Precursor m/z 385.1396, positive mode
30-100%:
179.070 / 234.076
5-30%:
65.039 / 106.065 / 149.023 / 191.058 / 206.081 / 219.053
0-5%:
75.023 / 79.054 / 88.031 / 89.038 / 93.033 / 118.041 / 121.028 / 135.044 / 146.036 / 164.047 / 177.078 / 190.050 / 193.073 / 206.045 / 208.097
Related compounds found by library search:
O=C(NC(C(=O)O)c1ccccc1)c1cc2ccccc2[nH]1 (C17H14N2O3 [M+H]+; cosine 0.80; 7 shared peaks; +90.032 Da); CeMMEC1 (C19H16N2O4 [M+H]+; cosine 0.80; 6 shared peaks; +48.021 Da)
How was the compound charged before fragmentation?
[M+H]+
Monoisotopic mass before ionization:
384.1321
Which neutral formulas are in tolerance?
C20H20N2O6 (+0.5 ppm), C21H24N2OS2 (-1.8 ppm), C29H17F (+2.3 ppm), C14H21N6O5P (+3.2 ppm); 66 CHNOPSFCl formulas within 5 ppm
Neutral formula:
C20H20N2O6
For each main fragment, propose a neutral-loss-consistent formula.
234.076 C12H12NO4+; 219.053 C11H9NO4+; 206.081 C11H12NO3+
Number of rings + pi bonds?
12
Structure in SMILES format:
COc1cc2cc(C(=O)NC(C(=O)O)c3ccccc3)[nH]c2c(OC)c1OC
Instrument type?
Orbitrap ID-X, MSn scans merged into one pseudo-MS2
Energy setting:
merged NCE 15/20/40/60
